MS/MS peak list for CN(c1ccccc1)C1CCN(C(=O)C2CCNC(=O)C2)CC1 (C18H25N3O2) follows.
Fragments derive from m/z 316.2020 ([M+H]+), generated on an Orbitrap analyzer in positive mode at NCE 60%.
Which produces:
strong (>30%): 55.054 84.080 98.060 109.076 126.055 155.081
medium (5-30%): 55.018 56.049 67.054 70.065 108.081 125.071 135.092 163.087 181.097 209.129
